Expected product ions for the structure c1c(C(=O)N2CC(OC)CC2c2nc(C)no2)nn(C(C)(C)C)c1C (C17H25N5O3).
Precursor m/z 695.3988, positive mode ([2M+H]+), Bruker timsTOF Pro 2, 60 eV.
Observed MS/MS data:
| m/z | интенсивность |
| --- | --- |
| 208.108 | 999 |
| 292.140 | 541 |
| 109.040 | 146 |
| 100.076 | 57 |
| 165.104 | 57 |
| 176.084 | 27 |
| 167.083 | 23 |
| 209.103 | 23 |
Ion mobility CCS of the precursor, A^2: 256.3
